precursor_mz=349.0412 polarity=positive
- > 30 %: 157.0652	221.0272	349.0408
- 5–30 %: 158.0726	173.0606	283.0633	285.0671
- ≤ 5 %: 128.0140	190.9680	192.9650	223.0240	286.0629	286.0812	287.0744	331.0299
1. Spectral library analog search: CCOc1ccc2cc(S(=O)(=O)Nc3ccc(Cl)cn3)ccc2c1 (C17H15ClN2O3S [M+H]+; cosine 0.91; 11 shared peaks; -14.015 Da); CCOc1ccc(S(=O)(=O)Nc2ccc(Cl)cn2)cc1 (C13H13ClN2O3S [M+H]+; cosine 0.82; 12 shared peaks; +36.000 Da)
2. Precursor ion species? [M+H]+
3. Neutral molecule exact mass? 348.0335
4. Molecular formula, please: C16H13ClN2O3S
5. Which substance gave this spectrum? N-(5-chloropyridin-2-yl)-6-methoxynaphthalene-2-sulfonamide
6. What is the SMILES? COc1ccc2cc(S(=O)(=O)Nc3ccc(Cl)cn3)ccc2c1
7. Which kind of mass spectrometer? Bruker timsTOF Pro 2
8. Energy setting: 20 eV
9. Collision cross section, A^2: 181.1
